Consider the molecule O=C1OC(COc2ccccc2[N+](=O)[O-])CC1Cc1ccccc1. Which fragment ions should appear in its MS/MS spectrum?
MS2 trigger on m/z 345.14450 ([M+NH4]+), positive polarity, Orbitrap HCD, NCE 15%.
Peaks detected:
+++ (30-100%) at m/z 189.09128 [C12H13O2+] 145.06488 [C10H9O+] 328.11832 [C18H18NO5+] 143.08562 [C11H11+] 171.08064 [C12H11O+].
++ (5-30%) at m/z 129.06992 [C10H9+] 133.06483 [C9H9O+] 122.02383 [C6H4NO2+].
